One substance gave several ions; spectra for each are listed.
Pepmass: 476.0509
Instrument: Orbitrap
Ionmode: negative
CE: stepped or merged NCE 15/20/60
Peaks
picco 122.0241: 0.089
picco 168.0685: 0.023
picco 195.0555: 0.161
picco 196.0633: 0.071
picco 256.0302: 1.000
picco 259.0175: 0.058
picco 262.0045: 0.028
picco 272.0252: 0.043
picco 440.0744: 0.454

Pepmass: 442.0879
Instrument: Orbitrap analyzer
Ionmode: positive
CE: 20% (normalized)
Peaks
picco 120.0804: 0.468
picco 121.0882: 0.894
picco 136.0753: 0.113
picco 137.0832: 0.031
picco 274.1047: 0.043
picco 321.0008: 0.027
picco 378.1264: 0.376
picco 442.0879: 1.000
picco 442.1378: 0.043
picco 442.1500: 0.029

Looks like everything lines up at 441.0815 from 476.0509 as [M+Cl]-, 441.0806 from 442.0879 as [M+H]+ neutral.
{"formula": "C21H19N3O4S2", "fragments": "from the [M+Cl]- precursor, 440.0744 C21H18N3O4S2-", "smiles": "c1cc(C)c(NS(=O)(=O)c2ccc(NC3=NS(=O)(=O)c4ccccc43)cc2)cc1C"}
